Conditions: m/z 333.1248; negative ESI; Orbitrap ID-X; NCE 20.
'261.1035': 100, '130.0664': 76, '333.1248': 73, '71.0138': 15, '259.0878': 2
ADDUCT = [M-H]-
NEUTRAL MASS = 334.1317
CANDIDATE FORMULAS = C11H20FN6O3P (+0.7 ppm), C20H18N2O3 (+1.0 ppm), C12H22N4O5S (+2.9 ppm), C16H22F3O2P (+3.4 ppm), C19H23ClO3 (-4.5 ppm); 33 CHNOPSFCl formulas within 5 ppm
FORMULA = C20H18N2O3
FRAGMENTS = 261.1035 C17H13N2O-; 130.0664 C9H8N-; 71.0138 C3H3O2-
SMILES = Cc1[nH]c2ccccc2c1C1c2ccccc2C(=O)N1CCC(=O)O
